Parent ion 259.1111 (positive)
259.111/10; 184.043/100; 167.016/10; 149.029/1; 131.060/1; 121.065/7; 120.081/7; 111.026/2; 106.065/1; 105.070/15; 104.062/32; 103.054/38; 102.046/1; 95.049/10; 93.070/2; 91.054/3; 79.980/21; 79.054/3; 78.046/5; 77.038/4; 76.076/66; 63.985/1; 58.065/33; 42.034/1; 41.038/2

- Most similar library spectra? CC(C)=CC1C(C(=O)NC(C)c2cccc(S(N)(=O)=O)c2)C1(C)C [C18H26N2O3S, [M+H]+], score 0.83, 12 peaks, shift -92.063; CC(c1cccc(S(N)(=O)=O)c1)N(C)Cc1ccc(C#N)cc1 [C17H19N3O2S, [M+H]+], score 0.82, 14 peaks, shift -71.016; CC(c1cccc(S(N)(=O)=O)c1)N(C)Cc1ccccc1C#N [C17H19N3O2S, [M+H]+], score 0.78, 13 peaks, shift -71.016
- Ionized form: [M+H]+
- Composition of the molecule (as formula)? C11H18N2O3S
- Key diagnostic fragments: 91.054 = benzyl/tropylium, 77.038 = phenyl
- Resolved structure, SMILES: CC(O)CNC(C)c1cccc(S(N)(=O)=O)c1
- Which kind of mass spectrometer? Orbitrap ID-X
- Which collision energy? merged NCE 20/30/60
